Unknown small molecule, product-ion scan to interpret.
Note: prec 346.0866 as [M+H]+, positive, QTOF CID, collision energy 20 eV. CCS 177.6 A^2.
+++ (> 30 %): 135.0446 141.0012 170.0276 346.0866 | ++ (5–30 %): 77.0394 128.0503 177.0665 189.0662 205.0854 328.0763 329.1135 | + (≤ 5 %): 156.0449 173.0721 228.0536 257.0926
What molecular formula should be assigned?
C16H15N3O4S
Common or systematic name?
N-{[5-(4-methoxyphenyl)-1,2,4-oxadiazol-3-yl]methyl}benzenesulfonamide
Structure, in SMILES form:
COc1ccc(-c2nc(CNS(=O)(=O)c3ccccc3)no2)cc1
